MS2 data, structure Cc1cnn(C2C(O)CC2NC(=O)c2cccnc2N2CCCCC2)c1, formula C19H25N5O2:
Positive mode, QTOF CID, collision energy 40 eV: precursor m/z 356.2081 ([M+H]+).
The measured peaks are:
w <5% | 135.056 [C7H7N2O+] 147.056 [C8H7N2O+] 147.093 [C9H11N2+]
m 5-30% | 133.077 [C8H9N2+] 171.093 [C11H11N2+]
s >30% | 161.072 [C9H9N2O+] 189.103 [C11H13N2O+]
